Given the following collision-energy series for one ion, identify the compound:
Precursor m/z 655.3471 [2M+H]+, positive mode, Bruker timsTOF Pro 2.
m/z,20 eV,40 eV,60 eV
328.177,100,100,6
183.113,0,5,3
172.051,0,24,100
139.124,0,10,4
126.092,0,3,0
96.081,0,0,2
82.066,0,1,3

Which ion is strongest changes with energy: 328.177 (C17H22N5O2+) at the low end, 172.051 (C9H6N3O+) at the high end.
FRAGMENTS	328.177 C17H22N5O2+; 172.051 C9H6N3O+; 139.124 C8H15N2+
FORMULA	C17H21N5O2
SMILES	CNC(=O)CC1CCN(C(=O)c2cnn(-c3cccnc3)c2)CC1
